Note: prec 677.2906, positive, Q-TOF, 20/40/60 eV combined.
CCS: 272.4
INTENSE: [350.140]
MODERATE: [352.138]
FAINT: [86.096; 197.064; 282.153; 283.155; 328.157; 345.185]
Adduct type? [2M+Na]+. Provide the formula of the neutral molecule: C16H25NO4S. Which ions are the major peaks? 350.140 C16H25NNaO4S+, 282.153 C15H24NO2S+. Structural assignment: CC(C)CC(NS(=O)(=O)c1ccc(C(C)(C)C)cc1)C(=O)O.
